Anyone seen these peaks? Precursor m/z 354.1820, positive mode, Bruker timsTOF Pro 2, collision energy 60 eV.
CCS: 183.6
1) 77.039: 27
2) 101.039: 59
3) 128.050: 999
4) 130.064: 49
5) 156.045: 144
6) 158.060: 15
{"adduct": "[M+H]+", "candidate_formulas": "C20H23N3O3 (+2.2 ppm), C14H24N7O2P (+5.1 ppm), C15H29FNO5P (-5.7 ppm); 46 CHNOPSFCl formulas within 10 ppm", "formula": "C20H23N3O3", "diagnostic_ions": "77.039 = phenyl", "smiles": "NC(=O)C1CCOC1C1CCN(C(=O)c2cncc3ccccc23)CC1"}
